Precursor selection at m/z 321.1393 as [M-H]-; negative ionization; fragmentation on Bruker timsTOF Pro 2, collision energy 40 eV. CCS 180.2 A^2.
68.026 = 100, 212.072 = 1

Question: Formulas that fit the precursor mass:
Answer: C13H16F2N8 (-0.1 ppm), C15H22N4O2S (+0.7 ppm), C12H23FN4O3S (-2.8 ppm), C7H21ClF2N8O2 (+6.7 ppm); 38 CHNOPSFCl formulas within 10 ppm
Question: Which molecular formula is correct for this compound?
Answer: C15H22N4O2S
Question: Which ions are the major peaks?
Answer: 68.026 C2H2N3-
Question: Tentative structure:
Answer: CC(Cn1cncn1)NS(=O)(=O)c1ccc(C(C)(C)C)cc1
